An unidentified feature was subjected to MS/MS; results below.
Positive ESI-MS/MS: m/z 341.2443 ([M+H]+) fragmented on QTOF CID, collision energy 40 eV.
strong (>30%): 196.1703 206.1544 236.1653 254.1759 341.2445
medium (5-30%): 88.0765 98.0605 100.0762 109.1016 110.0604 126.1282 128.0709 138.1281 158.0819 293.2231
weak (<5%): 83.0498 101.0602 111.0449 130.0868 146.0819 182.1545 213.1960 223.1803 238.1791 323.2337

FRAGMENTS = 254.1759 C14H24NO3+; 236.1653 C14H22NO2+; 206.1544 C13H20NO+
FORMULA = C18H32N2O4
RDBE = 4
SMILES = O=C(NCC1(CN2CCOCC2)CCCCC1)C1(O)CCOCC1
